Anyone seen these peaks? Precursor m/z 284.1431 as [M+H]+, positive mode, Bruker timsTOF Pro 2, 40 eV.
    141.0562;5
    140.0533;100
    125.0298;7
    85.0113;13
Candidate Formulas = C11H15F2N7 (+0.4 ppm), C13H21N3O2S (+1.3 ppm), C9H21N3O7 (-7.5 ppm), C11H20F3N3S (+10.0 ppm); 21 CHNOPSFCl formulas within 10 ppm
Formula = C13H21N3O2S
Precursor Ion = C13H22N3O2S+
Fragments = 140.0533 C7H10NS+, 125.0298 C6H7NS+
Rdbe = 5
Groups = urea; thiazole
Name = 3-[1-(2-ethyl-1,3-thiazol-4-yl)ethyl]-1-(oxan-4-yl)urea
Smiles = CCc1nc(C(C)NC(=O)NC2CCOCC2)cs1
